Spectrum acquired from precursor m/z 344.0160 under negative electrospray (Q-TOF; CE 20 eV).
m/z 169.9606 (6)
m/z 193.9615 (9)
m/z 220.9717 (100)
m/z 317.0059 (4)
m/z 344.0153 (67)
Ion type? [M-H]-. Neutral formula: C14H12BrN5O. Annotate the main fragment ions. 220.9717 C9H6BrN2-. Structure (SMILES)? c1(Br)ccc(-n2cc(C(=O)Nc3cnn(C)c3)cn2)cc1.
